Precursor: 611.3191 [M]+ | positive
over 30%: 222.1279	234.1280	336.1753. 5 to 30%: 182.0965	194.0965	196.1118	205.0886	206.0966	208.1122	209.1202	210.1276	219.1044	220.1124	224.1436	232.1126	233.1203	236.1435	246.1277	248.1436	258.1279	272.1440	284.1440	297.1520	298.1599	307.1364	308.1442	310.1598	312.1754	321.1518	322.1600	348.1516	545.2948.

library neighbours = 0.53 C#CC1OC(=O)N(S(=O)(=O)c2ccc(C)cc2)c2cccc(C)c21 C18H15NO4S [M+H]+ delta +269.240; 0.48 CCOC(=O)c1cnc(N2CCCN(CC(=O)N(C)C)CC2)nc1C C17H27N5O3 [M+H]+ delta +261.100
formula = C42H44ClN2+
fragments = 336.1753 C25H22N+; 258.1279 C19H16N+; 236.1435 C17H18N+; 234.1280 C17H16N+; 222.1279 C16H16N+; 219.1044 C16H13N+; 208.1122 C15H14N+; 182.0965 C13H12N+
groups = aniline nitrogen, benzene ring
smiles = CCN1C(=CC=C2CCCC(C=CC3=[N+](CC)c4ccc5ccccc5c4C3(C)C)=C2Cl)C(C)(C)c2c1ccc1ccccc21
instrument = Orbitrap ID-X
collision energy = NCE 60%
